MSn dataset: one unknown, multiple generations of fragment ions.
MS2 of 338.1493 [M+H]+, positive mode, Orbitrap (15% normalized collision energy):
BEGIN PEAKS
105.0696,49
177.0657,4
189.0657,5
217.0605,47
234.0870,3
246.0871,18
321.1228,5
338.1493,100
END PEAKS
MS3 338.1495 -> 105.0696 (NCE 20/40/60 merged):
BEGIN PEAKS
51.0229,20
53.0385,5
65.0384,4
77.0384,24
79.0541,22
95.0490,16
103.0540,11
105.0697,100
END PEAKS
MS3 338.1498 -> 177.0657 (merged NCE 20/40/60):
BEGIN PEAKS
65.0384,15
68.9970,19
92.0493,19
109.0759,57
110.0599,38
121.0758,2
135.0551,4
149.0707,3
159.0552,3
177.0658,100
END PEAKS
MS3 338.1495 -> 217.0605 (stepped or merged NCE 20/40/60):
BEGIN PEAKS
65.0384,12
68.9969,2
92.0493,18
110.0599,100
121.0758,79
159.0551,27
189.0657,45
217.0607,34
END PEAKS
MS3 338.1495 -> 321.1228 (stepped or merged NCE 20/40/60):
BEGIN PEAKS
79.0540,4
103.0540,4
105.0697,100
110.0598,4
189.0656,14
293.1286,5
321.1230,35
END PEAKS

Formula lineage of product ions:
C19H20N3O3+ -(C11H11N3O3)-> C8H9+
C19H20N3O3+ -(C10H11NO)-> C9H9N2O2+
C19H20N3O3+ -(C8H11N)-> C11H9N2O3+
C19H20N3O3+ -(H3N)-> C19H17N2O3+
{"formula": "C19H19N3O3", "smiles": "Cc1ccc(CNC(=O)COc2cc(=O)n3cccc(C)c3n2)cc1"}
